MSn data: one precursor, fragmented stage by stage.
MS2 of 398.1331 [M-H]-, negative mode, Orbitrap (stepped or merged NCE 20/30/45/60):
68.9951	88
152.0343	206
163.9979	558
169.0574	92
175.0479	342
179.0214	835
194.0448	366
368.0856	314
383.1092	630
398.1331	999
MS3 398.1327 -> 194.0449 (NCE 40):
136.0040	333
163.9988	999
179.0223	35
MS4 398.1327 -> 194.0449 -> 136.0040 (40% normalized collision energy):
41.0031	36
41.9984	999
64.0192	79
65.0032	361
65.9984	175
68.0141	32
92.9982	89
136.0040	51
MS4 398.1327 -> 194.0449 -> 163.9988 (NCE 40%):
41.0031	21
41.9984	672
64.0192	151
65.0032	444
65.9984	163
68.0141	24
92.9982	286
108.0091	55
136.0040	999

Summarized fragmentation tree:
C18H19F3N3O4- -(C9H11F3N2)-> C9H8NO4- -(C3H6O)-> C6H2NO3-
C18H19F3N3O4- -(C9H11F3N2)-> C9H8NO4- -(C2H6)-> C7H2NO4-
Question: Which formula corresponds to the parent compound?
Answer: C18H20F3N3O4
Question: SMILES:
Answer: COc1cc(NC(=O)Cn2nc(C(F)(F)F)c3c2CCC3)cc(OC)c1OC
